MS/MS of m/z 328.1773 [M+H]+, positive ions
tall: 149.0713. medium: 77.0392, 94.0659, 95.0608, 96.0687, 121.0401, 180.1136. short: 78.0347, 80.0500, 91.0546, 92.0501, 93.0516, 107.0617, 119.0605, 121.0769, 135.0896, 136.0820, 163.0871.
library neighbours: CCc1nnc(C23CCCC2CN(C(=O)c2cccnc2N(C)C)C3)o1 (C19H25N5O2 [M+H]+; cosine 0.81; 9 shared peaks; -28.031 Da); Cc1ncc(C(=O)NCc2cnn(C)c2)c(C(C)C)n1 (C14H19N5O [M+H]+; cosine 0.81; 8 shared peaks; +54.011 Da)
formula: C17H21N5O2
fragments: 180.1136 C9H14N3O+, 149.0713 C8H9N2O+, 121.0401 C6H5N2O+, 96.0687 C5H8N2+, 95.0608 C5H7N2+
groups: amide; pyridine; morpholine; pyrazole
smiles: O=C(Nc1ccc(N2CCOCC2)cn1)c1[nH]nc2c1CCCC2
instrument: Bruker timsTOF Pro 2
collision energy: 60 eV
ccs: 184.6
